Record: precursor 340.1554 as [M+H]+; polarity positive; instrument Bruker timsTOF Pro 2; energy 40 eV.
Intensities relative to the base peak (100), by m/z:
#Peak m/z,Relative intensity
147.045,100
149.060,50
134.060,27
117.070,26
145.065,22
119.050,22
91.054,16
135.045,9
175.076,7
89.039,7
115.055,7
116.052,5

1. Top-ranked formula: C20H21NO4
2. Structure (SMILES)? COCc1ccccc1C(=O)NCC1(c2ccc3c(c2)OCO3)CC1
